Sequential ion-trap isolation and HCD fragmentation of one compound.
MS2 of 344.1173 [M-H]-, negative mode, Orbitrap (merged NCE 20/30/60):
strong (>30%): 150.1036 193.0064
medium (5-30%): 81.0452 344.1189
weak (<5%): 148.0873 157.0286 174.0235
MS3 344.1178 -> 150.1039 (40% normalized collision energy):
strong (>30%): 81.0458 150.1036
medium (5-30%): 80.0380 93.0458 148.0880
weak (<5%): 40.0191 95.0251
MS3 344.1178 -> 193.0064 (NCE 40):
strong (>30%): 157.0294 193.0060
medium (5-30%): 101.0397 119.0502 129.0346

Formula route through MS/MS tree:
C18H19ClN3O2- -(C10H7ClO2)-> C8H12N3-
C18H19ClN3O2- -(C8H13N3)-> C10H6ClO2-
FORMULA	C18H20ClN3O2
SMILES	O=C(Cc1cc(Cl)cc2c1OCC2)N1CCCC(c2ccn[nH]2)C1
